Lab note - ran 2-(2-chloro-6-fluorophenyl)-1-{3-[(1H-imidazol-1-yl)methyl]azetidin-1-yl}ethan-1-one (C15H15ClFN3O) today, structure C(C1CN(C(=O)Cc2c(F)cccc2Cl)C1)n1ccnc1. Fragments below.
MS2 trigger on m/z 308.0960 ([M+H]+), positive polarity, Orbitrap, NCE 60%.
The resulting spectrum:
strong (>30%): 70.065 [C4H8N+] 143.005 [C7H5ClF+]
medium (5-30%): 41.038 [C3H5+] 69.044 [C3H5N2+] 81.044 [C4H5N2+] 106.052 [C6H6N2+] 109.076 [C6H9N2+] 121.076 [C7H9N2+]
weak (<5%): 43.054 [C3H7+] 107.060 [C6H7N2+] 119.060 [C7H7N2+] 139.086
